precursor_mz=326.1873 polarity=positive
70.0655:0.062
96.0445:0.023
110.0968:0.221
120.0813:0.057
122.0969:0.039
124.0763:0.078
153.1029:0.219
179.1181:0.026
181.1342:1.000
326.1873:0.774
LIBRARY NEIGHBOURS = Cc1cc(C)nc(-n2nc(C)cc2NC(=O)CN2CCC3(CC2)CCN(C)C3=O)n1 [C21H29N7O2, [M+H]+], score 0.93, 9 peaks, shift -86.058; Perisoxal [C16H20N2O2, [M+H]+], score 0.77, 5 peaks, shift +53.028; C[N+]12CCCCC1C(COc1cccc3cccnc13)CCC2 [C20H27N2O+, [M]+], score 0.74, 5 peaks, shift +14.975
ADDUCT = [M+H]+
FORMULA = C19H23N3O2
PRECURSOR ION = C19H24N3O2+
FRAGMENTS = 181.1342 C10H17N2O+; 153.1029 C8H13N2O+; 124.0763 C7H10NO+; 110.0968 C7H12N+; 70.0655 C4H8N+
SMILES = CN1CCC2(CCN(Cc3cc(-c4ccccc4)on3)CC2)C1=O
INSTRUMENT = Bruker timsTOF Pro 2
COLLISION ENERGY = stepped 20/40/60 eV
CCS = 182.5
